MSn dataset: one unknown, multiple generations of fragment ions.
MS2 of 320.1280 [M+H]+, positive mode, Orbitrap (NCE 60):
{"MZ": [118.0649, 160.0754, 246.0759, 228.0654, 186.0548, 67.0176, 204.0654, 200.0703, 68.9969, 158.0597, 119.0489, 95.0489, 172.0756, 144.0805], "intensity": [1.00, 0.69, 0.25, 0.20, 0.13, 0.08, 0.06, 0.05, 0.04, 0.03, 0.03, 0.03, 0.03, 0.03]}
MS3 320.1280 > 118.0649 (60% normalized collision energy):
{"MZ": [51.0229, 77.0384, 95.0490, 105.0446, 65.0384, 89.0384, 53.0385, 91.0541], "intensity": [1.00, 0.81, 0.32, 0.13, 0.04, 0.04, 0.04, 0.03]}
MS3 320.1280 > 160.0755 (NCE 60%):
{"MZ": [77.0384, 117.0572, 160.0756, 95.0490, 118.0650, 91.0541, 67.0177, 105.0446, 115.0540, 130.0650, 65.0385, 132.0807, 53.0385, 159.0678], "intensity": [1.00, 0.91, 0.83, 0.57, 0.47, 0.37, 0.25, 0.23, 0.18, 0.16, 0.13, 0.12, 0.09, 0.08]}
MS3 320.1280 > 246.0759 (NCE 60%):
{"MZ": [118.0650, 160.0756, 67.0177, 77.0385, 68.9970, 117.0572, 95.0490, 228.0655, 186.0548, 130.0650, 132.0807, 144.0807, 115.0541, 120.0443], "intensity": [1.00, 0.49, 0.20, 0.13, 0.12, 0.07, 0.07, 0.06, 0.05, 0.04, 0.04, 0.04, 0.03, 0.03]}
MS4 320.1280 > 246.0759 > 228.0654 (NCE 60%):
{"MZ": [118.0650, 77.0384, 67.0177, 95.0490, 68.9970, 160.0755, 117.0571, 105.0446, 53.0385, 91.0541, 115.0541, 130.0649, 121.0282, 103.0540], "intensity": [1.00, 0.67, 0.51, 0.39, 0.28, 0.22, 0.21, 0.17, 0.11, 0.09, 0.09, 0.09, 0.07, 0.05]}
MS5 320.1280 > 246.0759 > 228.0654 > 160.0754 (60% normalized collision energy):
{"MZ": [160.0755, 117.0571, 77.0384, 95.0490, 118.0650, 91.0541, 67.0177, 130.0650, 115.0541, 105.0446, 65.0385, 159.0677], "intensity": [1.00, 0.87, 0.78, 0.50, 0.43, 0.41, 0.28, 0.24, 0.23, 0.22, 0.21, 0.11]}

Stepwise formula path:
C20H18NO3+ -(C10H8O2)-> C10H10NO+
What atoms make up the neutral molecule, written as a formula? C20H17NO3. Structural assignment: CC(=O)c1c(O)cc(=O)n(-c2ccccc2)c1-c1ccc(C)cc1.
